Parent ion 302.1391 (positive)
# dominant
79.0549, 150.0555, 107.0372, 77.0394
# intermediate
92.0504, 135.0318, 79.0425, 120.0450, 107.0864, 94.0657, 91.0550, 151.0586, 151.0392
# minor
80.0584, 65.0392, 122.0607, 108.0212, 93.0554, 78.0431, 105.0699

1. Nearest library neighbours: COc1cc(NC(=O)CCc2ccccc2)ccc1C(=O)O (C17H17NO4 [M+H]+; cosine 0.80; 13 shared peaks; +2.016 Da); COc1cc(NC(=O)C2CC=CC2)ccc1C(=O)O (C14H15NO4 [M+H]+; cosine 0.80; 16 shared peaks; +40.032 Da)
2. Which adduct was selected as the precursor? [M+H]+
3. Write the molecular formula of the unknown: C17H19NO4
4. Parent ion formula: C17H20NO4+
5. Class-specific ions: 77.0394 = phenyl
6. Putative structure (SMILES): COc1cc(NC(=O)C2CC3C=CC2CC3)ccc1C(=O)O
7. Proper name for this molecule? rac-4-[(1R,2R,4R)-bicyclo[2.2.2]oct-5-ene-2-amido]-2-methoxybenzoic acid
8. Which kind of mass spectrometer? Bruker timsTOF Pro 2
9. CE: 60 eV
10. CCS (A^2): 175.9
